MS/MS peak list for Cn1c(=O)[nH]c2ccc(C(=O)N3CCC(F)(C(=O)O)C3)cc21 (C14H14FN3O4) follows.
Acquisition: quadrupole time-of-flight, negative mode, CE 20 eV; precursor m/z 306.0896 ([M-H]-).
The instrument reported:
(147.0558,2) "C8H7N2O-"
(190.0619,33) "C9H8N3O2-"
(202.0615,8) "C10H8N3O2-"
(242.0935,100) "C13H12N3O2-"
(262.0999,43) "C13H13FN3O2-"
(286.0843,27) "C14H12N3O4-"
(306.0906,63) "C14H13FN3O4-"
CCS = 170.5
